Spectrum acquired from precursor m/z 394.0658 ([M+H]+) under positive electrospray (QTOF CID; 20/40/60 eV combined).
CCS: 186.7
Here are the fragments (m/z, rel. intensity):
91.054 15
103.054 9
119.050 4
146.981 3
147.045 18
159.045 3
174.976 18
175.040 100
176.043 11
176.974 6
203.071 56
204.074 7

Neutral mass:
393.0579
Formula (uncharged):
C19H14ClF2NO4
double_bond_equivalents:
12
What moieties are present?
ester; amide; benzene ring; furan; aryl fluoride; aryl chloride
Suggested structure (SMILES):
CCOC(=O)c1oc2ccccc2c1CNC(=O)c1cc(F)c(F)cc1Cl
Identify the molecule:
ethyl 3-{[(2-chloro-4,5-difluorophenyl)formamido]methyl}-1-benzofuran-2-carboxylate
